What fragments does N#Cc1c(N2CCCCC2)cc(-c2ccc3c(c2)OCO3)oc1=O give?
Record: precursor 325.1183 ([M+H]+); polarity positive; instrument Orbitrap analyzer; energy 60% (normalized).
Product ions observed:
# Large
149.023
# Medium
82.065 [C5H8N+], 84.080 [C5H10N+], 103.054, 131.049, 135.043, 175.086 [C10H11N2O+]
# Small
55.054 [C4H7+], 65.038 [C5H5+], 80.049, 111.044, 121.028 [C7H5O2+], 139.039, 147.055 [C8H7N2O+], 156.044 [C10H6NO+], 173.059 [C11H9O2+], 175.050 [C9H7N2O2+], 184.039 [C11H6NO2+], 297.086 [C16H13N2O4+]
